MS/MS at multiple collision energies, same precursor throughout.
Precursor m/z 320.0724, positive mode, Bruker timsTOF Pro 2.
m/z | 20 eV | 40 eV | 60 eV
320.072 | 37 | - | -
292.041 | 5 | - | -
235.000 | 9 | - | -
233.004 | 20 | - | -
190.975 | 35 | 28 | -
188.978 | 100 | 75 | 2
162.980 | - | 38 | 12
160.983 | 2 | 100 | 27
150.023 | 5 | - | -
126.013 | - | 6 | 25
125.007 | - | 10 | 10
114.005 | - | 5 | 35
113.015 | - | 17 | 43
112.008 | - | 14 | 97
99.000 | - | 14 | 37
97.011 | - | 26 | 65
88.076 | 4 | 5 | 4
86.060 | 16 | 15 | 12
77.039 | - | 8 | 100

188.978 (C7H6ClO2S+) is most intense at low collision energy but is overtaken by 77.039 (C6H5+) at high collision energy.
adduct: [M+H]+
formula: C13H18ClNO4S
smiles: CCOc1cc(C)c(Cl)cc1S(=O)(=O)N1CCOCC1
name: 4-(5-chloro-2-ethoxy-4-methylbenzenesulfonyl)morpholine
